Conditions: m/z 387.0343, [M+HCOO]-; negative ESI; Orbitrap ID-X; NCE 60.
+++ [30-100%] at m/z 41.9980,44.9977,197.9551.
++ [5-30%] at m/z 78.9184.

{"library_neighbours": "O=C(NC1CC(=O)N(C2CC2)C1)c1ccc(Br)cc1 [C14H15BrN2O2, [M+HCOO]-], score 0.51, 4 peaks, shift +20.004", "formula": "C17H15BrN2O", "precursor_ion": "C18H16BrN2O3-", "fragments": "197.9551 C7H5BrNO-, 78.9184 Br-, 41.9980 CNO-", "diagnostic_ions": "78.9184 = bromide, 41.9980 = cyanate", "smiles": "c1cc2[nH]c(C)cc2cc1CNC(=O)c1ccc(Br)cc1"}
